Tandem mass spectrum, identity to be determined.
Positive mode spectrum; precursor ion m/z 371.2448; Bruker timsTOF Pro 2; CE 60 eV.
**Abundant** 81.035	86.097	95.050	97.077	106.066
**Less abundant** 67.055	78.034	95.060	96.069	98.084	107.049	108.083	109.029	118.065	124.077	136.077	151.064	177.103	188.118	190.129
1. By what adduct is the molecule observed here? [M+H]+
2. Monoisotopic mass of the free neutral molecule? 370.2369
3. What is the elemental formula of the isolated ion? C21H31N4O2+
4. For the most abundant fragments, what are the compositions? 177.103 C10H13N2O+; 109.029 C6H5O2+; 106.066 C7H8N+; 98.084 C5H10N2+; 97.077 C5H9N2+; 96.069 C5H8N2+; 86.097 C5H12N+; 81.035 C5H5O+
5. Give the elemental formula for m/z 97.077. C5H9N2+
6. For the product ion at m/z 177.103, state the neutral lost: C11H18N2O
7. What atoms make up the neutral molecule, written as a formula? C21H30N4O2
8. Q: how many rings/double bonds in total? 9
9. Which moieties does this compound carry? amide; tertiary amine; pyridine; piperazine; furan
10. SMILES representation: CCN(CC)Cc1ccc(C(=O)N2CCN(CCc3ccncc3)CC2)o1
